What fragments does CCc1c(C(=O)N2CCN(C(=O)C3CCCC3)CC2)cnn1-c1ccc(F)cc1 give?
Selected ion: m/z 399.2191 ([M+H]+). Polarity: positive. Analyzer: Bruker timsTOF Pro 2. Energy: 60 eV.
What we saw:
mz:217.0780 ab:100
mz:202.0545 ab:46
mz:201.0477 ab:5
mz:189.0831 ab:5
mz:189.0470 ab:5
mz:174.0592 ab:15
mz:165.0828 ab:4
mz:163.0389 ab:4
mz:162.0720 ab:5
mz:150.0721 ab:35
mz:148.0562 ab:4
mz:135.0477 ab:4
mz:134.0404 ab:9
mz:122.0404 ab:11
mz:95.0292 ab:9
mz:69.0700 ab:8
Collision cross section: 200.2
